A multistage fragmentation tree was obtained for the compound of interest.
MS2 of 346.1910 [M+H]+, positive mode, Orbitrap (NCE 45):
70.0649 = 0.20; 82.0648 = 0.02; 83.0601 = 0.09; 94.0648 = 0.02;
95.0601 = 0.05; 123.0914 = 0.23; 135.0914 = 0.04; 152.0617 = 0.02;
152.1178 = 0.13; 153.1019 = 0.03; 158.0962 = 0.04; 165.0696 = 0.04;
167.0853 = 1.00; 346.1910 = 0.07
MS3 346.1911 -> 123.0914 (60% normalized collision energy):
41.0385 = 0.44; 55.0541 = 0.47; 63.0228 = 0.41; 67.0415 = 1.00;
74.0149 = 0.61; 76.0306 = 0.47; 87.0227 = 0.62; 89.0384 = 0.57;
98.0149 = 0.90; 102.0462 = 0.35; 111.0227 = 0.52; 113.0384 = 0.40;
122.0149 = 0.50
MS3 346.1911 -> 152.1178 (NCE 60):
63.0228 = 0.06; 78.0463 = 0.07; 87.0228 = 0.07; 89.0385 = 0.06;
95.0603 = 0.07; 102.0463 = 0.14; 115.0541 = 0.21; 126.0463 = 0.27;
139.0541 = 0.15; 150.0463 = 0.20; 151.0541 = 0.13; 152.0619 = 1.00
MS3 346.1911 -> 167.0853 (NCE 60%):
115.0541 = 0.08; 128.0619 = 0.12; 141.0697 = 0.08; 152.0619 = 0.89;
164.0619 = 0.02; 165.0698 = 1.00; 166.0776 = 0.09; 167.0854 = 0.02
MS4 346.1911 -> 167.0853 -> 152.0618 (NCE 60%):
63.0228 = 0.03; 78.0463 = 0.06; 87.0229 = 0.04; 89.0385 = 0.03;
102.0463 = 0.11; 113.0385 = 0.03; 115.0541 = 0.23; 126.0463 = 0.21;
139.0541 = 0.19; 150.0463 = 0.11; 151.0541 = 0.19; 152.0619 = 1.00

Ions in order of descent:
C22H24N3O+ -(C15H13NO)-> C7H11N2+
C22H24N3O+ -(C14H10O)-> C8H14N3+
C22H24N3O+ -(C9H13N3O)-> C13H11+ -(CH3)-> C12H8+
formula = C22H23N3O
smiles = Cc1nccn1CC1CN(C(=O)C(c2ccccc2)c2ccccc2)C1
